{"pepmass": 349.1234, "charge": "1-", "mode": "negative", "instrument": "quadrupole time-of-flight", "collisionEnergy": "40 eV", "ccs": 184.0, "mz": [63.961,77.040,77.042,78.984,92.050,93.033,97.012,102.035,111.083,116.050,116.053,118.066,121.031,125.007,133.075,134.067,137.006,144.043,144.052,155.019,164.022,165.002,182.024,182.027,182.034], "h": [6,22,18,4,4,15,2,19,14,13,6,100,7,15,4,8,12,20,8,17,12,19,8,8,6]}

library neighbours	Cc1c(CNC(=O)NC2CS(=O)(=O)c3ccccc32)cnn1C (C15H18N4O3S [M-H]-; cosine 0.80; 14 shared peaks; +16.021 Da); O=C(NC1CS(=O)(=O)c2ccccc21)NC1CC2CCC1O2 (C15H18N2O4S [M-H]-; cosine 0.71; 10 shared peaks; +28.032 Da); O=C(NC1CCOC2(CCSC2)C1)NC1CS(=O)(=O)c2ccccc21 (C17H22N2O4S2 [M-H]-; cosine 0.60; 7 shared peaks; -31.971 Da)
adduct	[M-H]-
candidate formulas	C10H22N8O2S2 (-0.1 ppm), C17H22N2O4S (+1.9 ppm), C9H18F4N6O4 (-5.4 ppm), C9H21ClF2N6O4 (+7.4 ppm), C14H26N2O4S2 (-7.8 ppm); 82 CHNOPSFCl formulas within 10 ppm
formula	C17H22N2O4S
fragments	165.002 C8H5O2S-; 118.066 C8H8N-; 77.040 C6H5-
smiles	C=C(C)C1OCCC1CNC(=O)NC1CS(=O)(=O)c2ccccc21
